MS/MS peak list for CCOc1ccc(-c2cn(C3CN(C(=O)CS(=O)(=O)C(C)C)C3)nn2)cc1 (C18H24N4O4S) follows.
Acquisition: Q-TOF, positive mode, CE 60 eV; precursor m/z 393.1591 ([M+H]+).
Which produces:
132.0450|100  107.0499|62[C7H7O+]
190.0983|61[C10H12N3O+]  77.0396|23[C6H5+]
134.0606|16  162.0675|16[C8H8N3O+]
106.0657|14  115.0549|13
127.0550|13  105.0340|12[C7H5O+]
160.0757|12  216.1142|12[C12H14N3O+]
172.0760|11  98.0606|11[C5H8NO+]
104.0501|10  133.0657|10
CCS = 196.9
